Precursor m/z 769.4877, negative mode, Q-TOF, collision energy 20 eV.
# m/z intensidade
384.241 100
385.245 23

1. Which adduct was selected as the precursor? [2M-H]-
2. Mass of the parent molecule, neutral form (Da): 385.2478
3. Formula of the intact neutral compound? C21H31N5O2
4. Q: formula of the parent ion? C42H61N10O4-
5. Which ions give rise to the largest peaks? 384.241 C21H30N5O2-
